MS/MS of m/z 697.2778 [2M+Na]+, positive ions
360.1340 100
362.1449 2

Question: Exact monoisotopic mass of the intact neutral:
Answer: 337.1438
Question: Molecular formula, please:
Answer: C16H20FN3O4
Question: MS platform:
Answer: Bruker timsTOF Pro 2
Question: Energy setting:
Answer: 60 eV
Question: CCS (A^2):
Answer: 252.7
